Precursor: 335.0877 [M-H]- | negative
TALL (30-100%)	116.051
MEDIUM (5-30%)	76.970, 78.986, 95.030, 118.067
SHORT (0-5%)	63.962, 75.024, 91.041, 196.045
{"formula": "C16H17FN2O3S", "smiles": "CC(NC(=O)c1ccccc1F)c1ccccc1NS(C)(=O)=O", "name": "2-fluoro-N-[1-(2-methanesulfonamidophenyl)ethyl]benzamide", "instrument": "Bruker timsTOF Pro 2", "collision_energy": "60 eV", "ccs": "174.9"}
